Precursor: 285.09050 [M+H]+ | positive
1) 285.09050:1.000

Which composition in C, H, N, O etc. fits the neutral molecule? C15H13ClN4. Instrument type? Orbitrap ID-X. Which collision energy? NCE 20%.
